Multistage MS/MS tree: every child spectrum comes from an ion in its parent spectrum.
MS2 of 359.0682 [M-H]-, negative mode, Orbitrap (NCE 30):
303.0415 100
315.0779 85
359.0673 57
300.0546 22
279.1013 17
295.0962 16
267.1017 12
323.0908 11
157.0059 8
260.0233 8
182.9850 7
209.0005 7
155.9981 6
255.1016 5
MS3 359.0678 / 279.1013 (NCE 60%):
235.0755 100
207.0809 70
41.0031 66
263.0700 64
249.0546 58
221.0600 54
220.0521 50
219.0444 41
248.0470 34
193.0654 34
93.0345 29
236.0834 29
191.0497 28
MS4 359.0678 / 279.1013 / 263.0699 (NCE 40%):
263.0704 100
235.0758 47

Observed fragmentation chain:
C19H16ClO5-, minus CHClO2 gives C18H15O3-, minus CH4 gives C17H11O3-
1. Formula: C19H17ClO5
2. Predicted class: Phenylpropanoids and polyketides / Depsides and depsidones
3. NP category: Polyketides / Aromatic polyketides
4. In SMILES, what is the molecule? CC=C(C)c1cc(O)c(C)c2c1Oc1cc(O)c(Cl)c(C)c1C(=O)O2
5. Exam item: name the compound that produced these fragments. 2-Chlorounguinol
6. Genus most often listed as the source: Aspergillus
